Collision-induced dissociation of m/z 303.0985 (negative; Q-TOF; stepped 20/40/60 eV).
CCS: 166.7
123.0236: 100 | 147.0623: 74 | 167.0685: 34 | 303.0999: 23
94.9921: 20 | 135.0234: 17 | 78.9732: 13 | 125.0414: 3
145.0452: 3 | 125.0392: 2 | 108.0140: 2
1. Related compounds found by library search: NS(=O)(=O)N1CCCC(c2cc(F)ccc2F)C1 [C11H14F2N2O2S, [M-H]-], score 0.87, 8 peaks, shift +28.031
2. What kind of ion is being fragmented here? [M-H]-
3. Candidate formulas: C13H18F2N2O2S (+0.2 ppm), C12H20ClF3O3 (+1.5 ppm), C10H16F4N2O4 (+3.8 ppm), C12H23ClF2O2S (-5.8 ppm), C11H12N8O3 (+8.4 ppm); 50 CHNOPSFCl formulas within 10 ppm
4. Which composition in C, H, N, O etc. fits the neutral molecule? C13H18F2N2O2S
5. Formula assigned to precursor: C13H17F2N2O2S-
6. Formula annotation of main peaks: 167.0685 C10H9F2-, 123.0236 C2H7N2O2S-, 94.9921 H3N2O2S-
7. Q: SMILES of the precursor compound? CCNS(=O)(=O)N1CCCC(c2cc(F)ccc2F)C1
8. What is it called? 3-(2,5-difluorophenyl)-N-ethylpiperidine-1-sulfonamide
